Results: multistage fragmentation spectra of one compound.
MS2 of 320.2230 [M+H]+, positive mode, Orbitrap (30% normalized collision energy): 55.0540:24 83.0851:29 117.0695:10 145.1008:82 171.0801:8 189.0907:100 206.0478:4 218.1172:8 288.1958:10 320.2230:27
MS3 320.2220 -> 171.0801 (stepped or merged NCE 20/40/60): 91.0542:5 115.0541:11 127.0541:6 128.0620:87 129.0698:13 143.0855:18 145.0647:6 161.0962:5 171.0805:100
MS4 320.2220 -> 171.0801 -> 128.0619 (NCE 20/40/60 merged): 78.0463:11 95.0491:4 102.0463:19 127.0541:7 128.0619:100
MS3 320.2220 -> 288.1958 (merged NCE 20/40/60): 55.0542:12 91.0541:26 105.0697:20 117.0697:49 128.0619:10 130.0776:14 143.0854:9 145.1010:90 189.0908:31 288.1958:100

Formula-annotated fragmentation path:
C19H30NO3+ -(C7H19NO2)-> C12H11O+ -(C2H3O)-> C10H8+
C19H30NO3+ -(CH4O)-> C18H26NO2+
Deduce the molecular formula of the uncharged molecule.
C19H29NO3
Compound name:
8-{[(1-methoxy-4-methylpentan-2-yl)amino]methyl}-5,6,7,8-tetrahydronaphthalene-2-carboxylic acid
Annotated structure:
COCC(CC(C)C)NCC1CCCc2ccc(C(=O)O)cc21
